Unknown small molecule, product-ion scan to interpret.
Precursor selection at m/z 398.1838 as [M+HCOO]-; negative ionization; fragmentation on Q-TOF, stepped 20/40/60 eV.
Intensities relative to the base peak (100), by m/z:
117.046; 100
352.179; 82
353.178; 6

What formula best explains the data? C19H23N5O2. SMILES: Cn1nccc1C1OCCCC1C(=O)NCCn1cnc2ccccc21.
